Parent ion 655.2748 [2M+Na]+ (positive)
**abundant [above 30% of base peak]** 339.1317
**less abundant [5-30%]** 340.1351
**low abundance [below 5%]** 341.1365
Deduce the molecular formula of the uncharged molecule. C17H20N2O4
Interpreted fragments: 339.1317 C17H20N2NaO4+
MS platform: Bruker timsTOF Pro 2
Energy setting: 20 eV
Collision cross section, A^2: 250.6
